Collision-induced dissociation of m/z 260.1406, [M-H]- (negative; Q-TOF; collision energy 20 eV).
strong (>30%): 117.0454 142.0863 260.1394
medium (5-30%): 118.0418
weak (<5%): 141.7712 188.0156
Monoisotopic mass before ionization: 261.1477. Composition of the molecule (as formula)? C14H19N3O2. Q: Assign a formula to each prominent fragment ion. 142.0863 C7H12NO2-, 117.0454 C7H5N2-. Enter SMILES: CC(C)CC(CO)NC(=O)c1cnc2ccccn12. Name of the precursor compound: N-(1-hydroxy-4-methylpentan-2-yl)imidazo[1,2-a]pyridine-3-carboxamide.
